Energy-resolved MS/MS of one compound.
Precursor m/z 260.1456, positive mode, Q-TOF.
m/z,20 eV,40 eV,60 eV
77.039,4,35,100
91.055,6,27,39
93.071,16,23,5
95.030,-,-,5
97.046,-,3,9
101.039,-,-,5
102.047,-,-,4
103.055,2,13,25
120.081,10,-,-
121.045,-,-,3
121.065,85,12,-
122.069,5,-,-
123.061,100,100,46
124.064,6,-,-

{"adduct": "[M+H]+", "formula": "C16H18FNO", "smiles": "Cc1cc(CNCc2ccc(CO)cc2)ccc1F"}
